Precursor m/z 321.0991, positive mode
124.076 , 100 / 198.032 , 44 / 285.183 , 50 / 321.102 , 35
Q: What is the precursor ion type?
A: [M+H]+
Q: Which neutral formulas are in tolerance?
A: C10H12N10OS (+0.6 ppm), C16H17ClN2O3 (-3.0 ppm), C17H15ClF2N2 (+8.3 ppm), C22H12N2O (-9.8 ppm); 71 CHNOPSFCl formulas within 10 ppm
Q: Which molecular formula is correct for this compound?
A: C16H17ClN2O3
Q: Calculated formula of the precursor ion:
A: C16H18ClN2O3+
Q: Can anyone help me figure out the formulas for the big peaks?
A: 198.032 C9H9ClNO2+; 124.076 C7H10NO+
Q: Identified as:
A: [(8-chloro-2,3-dihydro-1,4-benzodioxin-6-yl)methyl][(6-methoxypyridin-3-yl)methyl]amine
Q: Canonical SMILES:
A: COc1ccc(CNCc2cc(Cl)c3c(c2)OCCO3)cn1
Q: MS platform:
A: Bruker timsTOF Pro 2
Q: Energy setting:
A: 20 eV
Q: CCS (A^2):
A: 242.2
